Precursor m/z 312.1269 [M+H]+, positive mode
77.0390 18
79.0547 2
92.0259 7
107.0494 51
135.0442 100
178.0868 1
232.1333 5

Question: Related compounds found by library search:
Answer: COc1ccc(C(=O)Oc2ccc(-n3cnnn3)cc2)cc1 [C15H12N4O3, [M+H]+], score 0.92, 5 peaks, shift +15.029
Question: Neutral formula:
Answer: C15H21NO4S
Question: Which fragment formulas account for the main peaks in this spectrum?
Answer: 232.1333 C14H18NO2+, 135.0442 C8H7O2+, 107.0494 C7H7O+, 92.0259 C6H4O+, 77.0390 C6H5+
Question: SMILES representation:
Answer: COc1cccc(C(=O)N2CCCC(CS(C)(=O)=O)C2)c1
Question: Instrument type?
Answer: Bruker timsTOF Pro 2
Question: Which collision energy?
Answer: 40 eV
Question: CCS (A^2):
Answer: 169.8
